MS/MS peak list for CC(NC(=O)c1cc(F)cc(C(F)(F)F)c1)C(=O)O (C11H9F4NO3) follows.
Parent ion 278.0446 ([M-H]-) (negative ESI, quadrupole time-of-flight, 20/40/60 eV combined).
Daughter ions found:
m/z:163.018; intensity:999
m/z:143.011; intensity:302
m/z:234.055; intensity:269
m/z:92.995; intensity:143
m/z:278.044; intensity:136
m/z:214.048; intensity:53
m/z:116.995; intensity:33
m/z:123.005; intensity:29
m/z:194.042; intensity:22
CCS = 169.3
